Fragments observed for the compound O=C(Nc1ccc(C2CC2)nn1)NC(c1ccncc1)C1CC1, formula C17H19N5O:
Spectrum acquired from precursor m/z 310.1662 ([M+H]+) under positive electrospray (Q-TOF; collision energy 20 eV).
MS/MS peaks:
- 310.1665/39
- 293.1405/29
- 179.0937/22
- 175.0873/85
- 162.0667/11
- 136.0878/100
- 132.0816/53
- 130.0656/28
